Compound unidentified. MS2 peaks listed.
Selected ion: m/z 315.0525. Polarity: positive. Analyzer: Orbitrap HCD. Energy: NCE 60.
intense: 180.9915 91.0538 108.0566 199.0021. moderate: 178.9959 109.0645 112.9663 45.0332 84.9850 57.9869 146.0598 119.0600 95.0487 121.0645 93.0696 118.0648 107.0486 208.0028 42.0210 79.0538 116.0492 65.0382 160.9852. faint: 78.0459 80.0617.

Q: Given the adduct [M+H]+, what is the neutral mass? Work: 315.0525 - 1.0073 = 314.0452 Da.
Of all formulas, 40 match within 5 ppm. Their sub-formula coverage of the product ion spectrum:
C12H9F3N4OS +1.0 ppm, 100%
C10H11F4N2O3P +2.8 ppm, 95%
C9H8ClFN8O2 +3.0 ppm, 96%
The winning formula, C12H9F3N4OS, shows a +1.0 ppm deviation and RDBE 9.
Candidate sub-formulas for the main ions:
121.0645 C8H9O+, loss of C4HF3N4S
109.0645 C7H9O+, loss of C5HF3N4S
95.0487 C6H7O+, loss of C6H3F3N4S
93.0696 C7H9+, loss of C5HF3N4OS
91.0538 C7H7+, loss of C5H3F3N4OS
Likely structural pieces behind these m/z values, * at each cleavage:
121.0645 *COc1cccc(C)c1
109.0645 *Oc1cccc(C)c1
95.0487 *Oc1cccc(*)c1
93.0696 *c1cccc(C)c1
Answer: 6-[(3-methylphenoxy)methyl]-3-(trifluoromethyl)-[1,2,4]triazolo[3,4-b][1,3,4]thiadiazole; C12H9F3N4OS; FC(F)(F)c1nnc2sc(COc3cccc(C)c3)nn12
